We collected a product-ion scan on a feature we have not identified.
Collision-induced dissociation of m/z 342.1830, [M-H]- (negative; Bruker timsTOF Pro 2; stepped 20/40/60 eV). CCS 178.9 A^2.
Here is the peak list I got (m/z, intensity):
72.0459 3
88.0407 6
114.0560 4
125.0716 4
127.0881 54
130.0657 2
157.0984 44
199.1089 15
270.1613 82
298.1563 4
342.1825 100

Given [M-H]-, one obtains M = 342.1830 + 1.0073 = 343.1903 Da.
Filtering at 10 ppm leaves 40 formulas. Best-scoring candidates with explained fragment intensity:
C10H27FN7O3P +1.7 ppm, 99%
C19H25N3O3 +2.0 ppm, 96%
C9H23F2N9O3 +3.2 ppm, 99%
C12H22FN9O2 +6.5 ppm, 92%
Equal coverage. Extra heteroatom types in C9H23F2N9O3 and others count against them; C19H25N3O3 stands (+2.0 ppm, RDBE 9).
Fragment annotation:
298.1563 C17H20N3O2-, loss of C2H4O
270.1613 C16H20N3O-, loss of C3H4O2
199.1089 C9H15N2O3-, loss of C10H9N
157.0984 C7H13N2O2-, loss of C12H11NO
127.0881 C6H11N2O-, loss of C13H13NO2
125.0716 C6H9N2O-, loss of C13H15NO2
88.0407 C3H6NO2-, loss of C16H18N2O
Likely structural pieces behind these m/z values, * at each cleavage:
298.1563 *C(=O)N1CCN(C(=O)CCc2c[nH]c3ccc(C)cc23)CC1
270.1613 *N1CCN(C(=O)CCc2c[nH]c3ccc(C)cc23)CC1
199.1089 *CC(=O)N1CCN(C(=O)C(C)O)CC1
157.0984 *N1CCN(C(=O)C(C)O)CC1
Pretty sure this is Cc1ccc2[nH]cc(CCC(=O)N3CCN(C(=O)C(C)O)CC3)c2c1 - formula checks out as C19H25N3O3.
Because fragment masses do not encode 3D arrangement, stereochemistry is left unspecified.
